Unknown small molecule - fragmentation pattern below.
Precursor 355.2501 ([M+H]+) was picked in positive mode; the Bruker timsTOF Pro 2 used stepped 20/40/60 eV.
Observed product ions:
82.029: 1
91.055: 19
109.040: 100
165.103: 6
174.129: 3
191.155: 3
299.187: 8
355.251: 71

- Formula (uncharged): C21H30N4O
- Any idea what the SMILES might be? Cc1c(C(=O)NC2CC(C)N(Cc3ccccc3)C2)cnn1C(C)(C)C
